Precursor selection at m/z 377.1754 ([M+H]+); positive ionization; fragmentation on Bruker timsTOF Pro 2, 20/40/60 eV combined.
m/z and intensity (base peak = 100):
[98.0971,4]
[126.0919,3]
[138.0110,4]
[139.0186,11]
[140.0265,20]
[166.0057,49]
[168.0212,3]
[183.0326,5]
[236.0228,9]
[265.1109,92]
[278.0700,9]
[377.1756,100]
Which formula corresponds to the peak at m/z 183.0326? C8H8ClN2O+. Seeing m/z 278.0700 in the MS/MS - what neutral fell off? C6H13N. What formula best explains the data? C19H25ClN4O2. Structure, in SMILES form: C(=O)(c1ccc(NCc2nc(C(C)C)no2)cc1Cl)N1CCCCC1C. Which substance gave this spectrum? 3-chloro-4-(2-methylpiperidine-1-carbonyl)-N-{[3-(propan-2-yl)-1,2,4-oxadiazol-5-yl]methyl}aniline.
